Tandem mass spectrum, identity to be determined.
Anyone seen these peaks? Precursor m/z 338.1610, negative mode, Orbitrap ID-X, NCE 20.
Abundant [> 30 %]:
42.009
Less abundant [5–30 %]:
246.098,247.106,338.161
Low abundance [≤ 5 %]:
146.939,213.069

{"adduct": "[M-H]-", "neutral_mass": "339.1695", "fragments": "247.106 C11H13N5O2-, 246.098 C11H12N5O2-", "formula": "C18H21N5O2", "smiles": "c1(OCc2ccccc2)ccc(CNc2nnnn2C)cc1OCC"}
